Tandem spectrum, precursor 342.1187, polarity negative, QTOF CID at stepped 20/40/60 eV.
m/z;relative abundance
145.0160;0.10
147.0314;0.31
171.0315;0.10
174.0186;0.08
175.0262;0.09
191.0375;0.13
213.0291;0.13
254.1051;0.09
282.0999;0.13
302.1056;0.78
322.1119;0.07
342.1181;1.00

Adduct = [M-H]-
Neutral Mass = 343.1256
Formula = C14H16F3N5O2
Smiles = O=C(Cn1[nH]cc2c(=O)ncnc1-2)N(CC(F)(F)F)C1CCCC1
